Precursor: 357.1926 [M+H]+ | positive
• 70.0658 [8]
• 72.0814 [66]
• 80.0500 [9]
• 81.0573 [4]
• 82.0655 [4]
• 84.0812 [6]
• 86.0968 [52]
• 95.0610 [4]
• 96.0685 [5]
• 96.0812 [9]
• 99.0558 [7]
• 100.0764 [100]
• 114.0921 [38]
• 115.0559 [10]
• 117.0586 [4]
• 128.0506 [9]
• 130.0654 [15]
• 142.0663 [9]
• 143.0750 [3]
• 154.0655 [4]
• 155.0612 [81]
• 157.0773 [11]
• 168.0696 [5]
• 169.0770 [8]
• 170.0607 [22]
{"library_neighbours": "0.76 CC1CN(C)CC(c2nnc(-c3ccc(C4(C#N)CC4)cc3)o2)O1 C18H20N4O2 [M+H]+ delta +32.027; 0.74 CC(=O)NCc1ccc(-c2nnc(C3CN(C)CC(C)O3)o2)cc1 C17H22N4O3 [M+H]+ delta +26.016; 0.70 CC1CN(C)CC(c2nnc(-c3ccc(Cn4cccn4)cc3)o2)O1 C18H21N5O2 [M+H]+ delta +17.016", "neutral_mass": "356.1848", "candidate_formulas": "C19H24N4O3 (+1.4 ppm), C16H31ClF2N2S (-3.2 ppm), C13H29ClN4O5 (+7.5 ppm), C15H20N10O (+8.9 ppm); 52 CHNOPSFCl formulas within 10 ppm", "formula": "C19H24N4O3", "fragments": "130.0654 C9H8N+, 115.0559 C9H7+, 114.0921 C6H12NO+, 100.0764 C5H10NO+, 96.0812 C6H10N+, 86.0968 C5H12N+, 80.0500 C5H6N+, 72.0814 C4H10N+", "smiles": "COCCn1c(-c2nnc(C3CN(C)CC(C)O3)o2)cc2ccccc21", "name": "2-{5-[(2R,6R)-4,6-dimethylmorpholin-2-yl]-1,3,4-oxadiazol-2-yl}-1-(2-methoxyethyl)-1H-indole", "instrument": "Bruker timsTOF Pro 2", "collision_energy": "60 eV", "ccs": "199.6"}
